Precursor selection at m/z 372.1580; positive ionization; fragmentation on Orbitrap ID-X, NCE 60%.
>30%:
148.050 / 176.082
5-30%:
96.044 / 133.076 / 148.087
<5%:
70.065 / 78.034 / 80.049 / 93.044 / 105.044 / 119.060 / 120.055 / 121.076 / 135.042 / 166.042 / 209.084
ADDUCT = [M+H]+
NEUTRAL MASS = 371.1513
FORMULA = C19H22ClN5O
CLASS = Piperazines
SMILES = O=c1n(CCCN2CCN(c3cccc(Cl)c3)CC2)nc2ccccn12
NAME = trazodone
